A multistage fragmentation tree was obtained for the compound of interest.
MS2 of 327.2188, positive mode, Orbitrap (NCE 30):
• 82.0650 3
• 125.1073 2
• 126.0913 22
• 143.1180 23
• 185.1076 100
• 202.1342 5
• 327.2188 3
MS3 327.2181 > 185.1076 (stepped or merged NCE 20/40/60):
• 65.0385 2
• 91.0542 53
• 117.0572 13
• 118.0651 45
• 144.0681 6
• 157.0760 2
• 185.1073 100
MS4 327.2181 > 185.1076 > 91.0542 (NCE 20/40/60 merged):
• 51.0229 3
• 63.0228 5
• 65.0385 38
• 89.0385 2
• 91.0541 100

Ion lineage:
C19H27N4O+ -(C7H14N2O)-> C12H13N2+ -(C5H6N2)-> C7H7+
{"adduct": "[M+H]+", "formula": "C19H26N4O", "smiles": "CCC(NC(=O)CCC1CCNC1)c1ncc(-c2ccccc2)[nH]1"}
